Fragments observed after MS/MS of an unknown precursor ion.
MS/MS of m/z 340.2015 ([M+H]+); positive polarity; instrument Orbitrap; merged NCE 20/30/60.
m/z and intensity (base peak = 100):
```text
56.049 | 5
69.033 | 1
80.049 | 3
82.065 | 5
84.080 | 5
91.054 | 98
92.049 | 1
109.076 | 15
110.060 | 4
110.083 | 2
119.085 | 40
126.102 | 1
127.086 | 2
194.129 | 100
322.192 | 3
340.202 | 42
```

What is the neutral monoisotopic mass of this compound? 339.1947
What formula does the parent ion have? C20H26N3O2+
MS2 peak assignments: 194.129 C10H16N3O+; 119.085 C9H11+; 110.060 C6H8NO+; 109.076 C6H9N2+; 91.054 C7H7+; 84.080 C5H10N+; 82.065 C5H8N+; 56.049 C3H6N+
Identify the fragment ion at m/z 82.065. C5H8N+
From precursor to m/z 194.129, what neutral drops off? C10H10O
Substructure-indicative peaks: 91.054 = benzyl/tropylium, 84.080 = tetrahydropyridinium (piperidine type)
What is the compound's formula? C20H25N3O2
What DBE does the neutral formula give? 10
Functional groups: amide; benzene ring; piperidine
Structural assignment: CCC(C(=O)N1CCC(c2nnc(C3CC3)o2)CC1)c1ccccc1
